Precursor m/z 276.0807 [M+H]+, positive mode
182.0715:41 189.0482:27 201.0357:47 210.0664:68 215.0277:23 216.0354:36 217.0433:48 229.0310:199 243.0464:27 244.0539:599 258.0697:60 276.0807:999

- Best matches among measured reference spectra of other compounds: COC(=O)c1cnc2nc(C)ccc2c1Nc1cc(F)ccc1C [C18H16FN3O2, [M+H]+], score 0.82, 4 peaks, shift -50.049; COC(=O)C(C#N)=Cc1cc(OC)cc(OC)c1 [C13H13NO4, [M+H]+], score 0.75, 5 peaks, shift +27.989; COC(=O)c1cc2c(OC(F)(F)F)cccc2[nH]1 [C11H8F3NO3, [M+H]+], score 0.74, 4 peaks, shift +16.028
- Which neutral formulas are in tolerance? C21H9N (-0.3 ppm), C13H13N3O2S (+2.1 ppm), C12H15ClFNO3 (+3.5 ppm); 18 CHNOPSFCl formulas within 5 ppm
- From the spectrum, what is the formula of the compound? C13H13N3O2S
- Which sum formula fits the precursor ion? C13H14N3O2S+
- Annotate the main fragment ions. 258.0697 C13H12N3OS+; 244.0539 C12H10N3OS+; 217.0433 C11H9N2OS+; 216.0354 C11H8N2OS+; 210.0664 C12H8N3O+; 182.0715 C11H8N3+
- Losses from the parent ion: H2O (water) to 258.0697; CH4O (methanol) to 244.0539
- From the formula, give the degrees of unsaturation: 9
- Elucidated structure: COc1cc(-c2ccccn2)nc(C=NO)c1SC
- Common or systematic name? Collismycin A
- Genus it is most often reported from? Streptomyces
- Instrument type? Orbitrap ID-X
- CE: stepped or merged NCE 20/45/60
